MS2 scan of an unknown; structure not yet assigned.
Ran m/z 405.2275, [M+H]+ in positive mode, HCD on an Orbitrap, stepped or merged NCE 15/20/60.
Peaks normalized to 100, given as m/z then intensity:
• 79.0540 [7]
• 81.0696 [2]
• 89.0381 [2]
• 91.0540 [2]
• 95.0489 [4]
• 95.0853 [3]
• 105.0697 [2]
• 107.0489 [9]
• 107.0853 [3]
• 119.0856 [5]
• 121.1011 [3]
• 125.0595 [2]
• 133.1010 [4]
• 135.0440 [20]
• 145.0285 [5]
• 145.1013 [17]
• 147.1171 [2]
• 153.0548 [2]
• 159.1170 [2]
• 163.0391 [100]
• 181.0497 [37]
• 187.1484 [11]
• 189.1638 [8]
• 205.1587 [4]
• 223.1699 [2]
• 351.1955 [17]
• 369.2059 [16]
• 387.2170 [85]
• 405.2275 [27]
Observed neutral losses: H2O (water) to 387.2170, H4O2 (two waters) to 369.2059. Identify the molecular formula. C23H32O6. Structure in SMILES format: CC1CCC2C(C)(C)C(O)C(O)CC2(C)C12Cc1c(O)cc(CO)c(C=O)c1O2.
